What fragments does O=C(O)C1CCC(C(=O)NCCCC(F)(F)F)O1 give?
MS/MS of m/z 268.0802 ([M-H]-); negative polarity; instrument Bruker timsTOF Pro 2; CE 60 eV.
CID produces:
peak 66.034 98 (C4H4N-), peak 79.018 24 (C5H3O-), peak 84.044 22 (C4H6NO-), peak 85.029 41 (C4H5O2-), peak 86.040 70 (C4H5FN-), peak 94.029 98 (C5H4NO-), peak 97.029 16 (C5H5O2-), peak 114.057 23 (C5H8NO2-), peak 120.048 40, peak 132.046 36 (C8H6NO-), peak 136.042 41, peak 137.060 100 (C8H9O2-)
CCS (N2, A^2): 164.6
